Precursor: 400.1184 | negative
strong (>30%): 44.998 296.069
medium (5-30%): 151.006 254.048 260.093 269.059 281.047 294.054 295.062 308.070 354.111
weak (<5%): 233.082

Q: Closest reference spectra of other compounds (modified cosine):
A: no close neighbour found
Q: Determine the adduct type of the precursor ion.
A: [M+HCOO]-
Q: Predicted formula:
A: C18H18ClN5O
Q: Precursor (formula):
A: C19H19ClN5O3-
Q: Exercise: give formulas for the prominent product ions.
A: 354.111 C18H17ClN5O-, 308.070 C16H11ClN5-, 296.069 C15H11ClN5-
Q: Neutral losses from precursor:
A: CH2O2 (formic acid from the adduct) to 354.111
Q: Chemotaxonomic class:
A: Aniline and substituted anilines
Q: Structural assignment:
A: OCCCNc1cc(-c2ccnc(Nc3cccc(Cl)c3)n2)ccn1
Q: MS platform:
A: Orbitrap ID-X
Q: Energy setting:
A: NCE 60%
